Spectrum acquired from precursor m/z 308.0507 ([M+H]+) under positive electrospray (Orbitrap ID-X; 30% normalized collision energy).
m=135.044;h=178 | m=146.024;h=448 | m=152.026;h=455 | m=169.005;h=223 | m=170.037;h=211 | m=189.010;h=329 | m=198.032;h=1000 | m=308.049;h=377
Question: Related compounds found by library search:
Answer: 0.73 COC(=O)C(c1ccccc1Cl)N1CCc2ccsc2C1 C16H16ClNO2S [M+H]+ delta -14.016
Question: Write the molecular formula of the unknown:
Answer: C15H14ClNO2S
Question: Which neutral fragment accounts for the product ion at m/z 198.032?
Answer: C6H6S
Question: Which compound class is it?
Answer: Organic acids and derivatives > Carboxylic acids and derivatives
Question: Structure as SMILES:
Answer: O=C(O)C(c1ccccc1Cl)N1CCc2sccc2C1
Question: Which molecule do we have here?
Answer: clopidogrel carboxylic acid
